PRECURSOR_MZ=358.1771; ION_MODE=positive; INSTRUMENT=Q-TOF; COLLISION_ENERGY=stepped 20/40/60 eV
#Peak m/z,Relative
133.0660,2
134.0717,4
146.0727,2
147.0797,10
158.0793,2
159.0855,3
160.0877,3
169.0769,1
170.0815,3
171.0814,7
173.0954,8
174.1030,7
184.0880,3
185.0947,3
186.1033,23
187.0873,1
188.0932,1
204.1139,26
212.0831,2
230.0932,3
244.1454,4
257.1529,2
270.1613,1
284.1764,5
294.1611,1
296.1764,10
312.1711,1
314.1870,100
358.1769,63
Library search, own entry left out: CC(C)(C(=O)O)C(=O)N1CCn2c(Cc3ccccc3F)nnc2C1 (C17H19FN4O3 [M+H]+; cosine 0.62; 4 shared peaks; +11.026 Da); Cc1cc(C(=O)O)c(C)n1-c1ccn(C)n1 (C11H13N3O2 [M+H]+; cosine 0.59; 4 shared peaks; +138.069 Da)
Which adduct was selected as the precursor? [M+H]+
Determine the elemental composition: C19H23N3O4
Annotate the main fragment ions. 314.1870 C18H24N3O2+; 204.1139 C11H14N3O+; 186.1033 C11H12N3+
NEUTRAL_LOSSES: CO2 (carbon dioxide) to 314.1870
Canonical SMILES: O=C(O)C(C(=O)Nc1ccc2[nH]c(C3CCCO3)nc2c1)C1CCCC1
